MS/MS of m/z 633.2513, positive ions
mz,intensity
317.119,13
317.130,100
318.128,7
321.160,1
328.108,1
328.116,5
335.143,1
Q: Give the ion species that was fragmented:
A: [2M+H]+
Q: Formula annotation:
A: C17H17FN2O3
Q: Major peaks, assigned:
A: 317.130 C17H18FN2O3+
Q: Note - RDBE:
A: 10
Q: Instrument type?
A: Bruker timsTOF Pro 2
Q: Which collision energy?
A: 20 eV
Q: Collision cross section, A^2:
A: 244.9
